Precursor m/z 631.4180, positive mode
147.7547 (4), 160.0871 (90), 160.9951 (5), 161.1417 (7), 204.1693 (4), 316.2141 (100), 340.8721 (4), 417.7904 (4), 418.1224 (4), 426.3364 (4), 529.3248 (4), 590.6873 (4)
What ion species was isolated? [2M+H]+. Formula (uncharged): C17H25N5O. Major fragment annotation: 316.2141 C17H26N5O+, 160.0871 C9H10N3+. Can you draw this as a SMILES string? Cc1nn(C)c2ncc(CNCC3CN(C4CC4)CCO3)cc12. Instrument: Bruker timsTOF Pro 2. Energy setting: 20/40/60 eV combined. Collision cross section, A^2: 257.3.
